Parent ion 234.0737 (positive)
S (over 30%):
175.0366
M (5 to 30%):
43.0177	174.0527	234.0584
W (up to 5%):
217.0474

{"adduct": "[M+H]+", "formula": "C10H10F3NO2", "neutral_losses": "H3N (ammonia) to 217.0474, C2H4O2 (acetic acid) to 174.0527", "smiles": "NC(CC(=O)O)c1ccc(C(F)(F)F)cc1", "instrument": "Orbitrap ID-X", "collision_energy": "20% (normalized)"}
